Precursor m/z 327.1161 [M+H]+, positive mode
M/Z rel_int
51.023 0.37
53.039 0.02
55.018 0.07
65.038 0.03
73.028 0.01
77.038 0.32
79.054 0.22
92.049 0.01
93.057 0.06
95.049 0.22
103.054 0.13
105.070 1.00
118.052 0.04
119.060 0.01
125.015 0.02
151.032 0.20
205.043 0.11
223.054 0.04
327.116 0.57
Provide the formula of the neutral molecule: C15H19FN2O3S
Fragment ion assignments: 151.032 C7H7N2S+; 105.070 C8H9+; 103.054 C8H7+; 95.049 C6H7O+; 79.054 C6H7+; 77.038 C6H5+; 55.018 C3H3O+; 51.023 C4H3+
Motif-indicating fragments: 77.038 = phenyl
Molecular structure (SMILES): Cc1cc(S(=O)(=O)NCCC(O)c2cccn2C)ccc1F
Which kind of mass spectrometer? Orbitrap ID-X, MSn scans merged into one pseudo-MS2
Energy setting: stepped or merged NCE 20/30/40/60
